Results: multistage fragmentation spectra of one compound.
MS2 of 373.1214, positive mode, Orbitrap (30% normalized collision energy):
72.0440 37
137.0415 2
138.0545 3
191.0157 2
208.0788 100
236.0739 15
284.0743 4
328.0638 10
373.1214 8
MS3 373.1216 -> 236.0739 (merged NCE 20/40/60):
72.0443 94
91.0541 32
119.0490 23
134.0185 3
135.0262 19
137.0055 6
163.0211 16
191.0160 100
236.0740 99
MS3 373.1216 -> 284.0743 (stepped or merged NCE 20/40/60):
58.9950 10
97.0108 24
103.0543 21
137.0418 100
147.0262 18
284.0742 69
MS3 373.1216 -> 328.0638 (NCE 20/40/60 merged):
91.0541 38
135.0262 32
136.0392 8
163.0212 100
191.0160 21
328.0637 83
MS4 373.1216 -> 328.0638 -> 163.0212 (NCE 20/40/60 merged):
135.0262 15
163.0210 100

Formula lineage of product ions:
C19H21N2O4S+ -(C7H7NO2)-> C12H14NO2S+
C19H21N2O4S+ -(C3H7NO2)-> C16H14NO2S+
C19H21N2O4S+ -(C2H7N)-> C17H14NO4S+ -(C8H7NO3)-> C9H7OS+
Which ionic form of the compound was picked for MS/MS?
[M+H]+
Identify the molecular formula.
C19H20N2O4S
Assigned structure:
CN(C)C(=O)c1cc2c(s1)CCC(C(=O)Nc1ccc3c(c1)OCO3)C2
Known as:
N5-(2H-1,3-BENZODIOXOL-5-YL)-N2,N2-DIMETHYL-4,5,6,7-TETRAHYDRO-1-BENZOTHIOPHENE-2,5-DICARBOXAMIDE
